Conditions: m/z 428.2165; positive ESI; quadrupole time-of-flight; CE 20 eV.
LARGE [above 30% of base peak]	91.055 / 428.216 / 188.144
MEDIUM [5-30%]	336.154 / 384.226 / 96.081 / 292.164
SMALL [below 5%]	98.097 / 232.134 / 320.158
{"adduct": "[M+H]+", "neutral_mass": "427.2083", "precursor_ion": "C21H29F3N3O3+", "diagnostic_ions": "91.055 = benzyl/tropylium", "formula": "C21H28F3N3O3", "rdbe": "8", "smiles": "O=C(CC(F)(F)F)N1CCN(CC2CCN(C(=O)OCc3ccccc3)CC2)CC1"}
